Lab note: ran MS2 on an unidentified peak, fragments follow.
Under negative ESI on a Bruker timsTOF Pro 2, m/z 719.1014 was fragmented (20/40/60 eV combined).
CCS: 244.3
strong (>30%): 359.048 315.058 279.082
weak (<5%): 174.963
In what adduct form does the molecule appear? [2M-H]-. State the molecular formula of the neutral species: C14H17ClN2O5S. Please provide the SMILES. O=C(O)c1ccc(S(=O)(=O)NCC(=O)N2CCCCC2)cc1Cl. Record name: 2-chloro-4-{[2-oxo-2-(piperidin-1-yl)ethyl]sulfamoyl}benzoic acid.
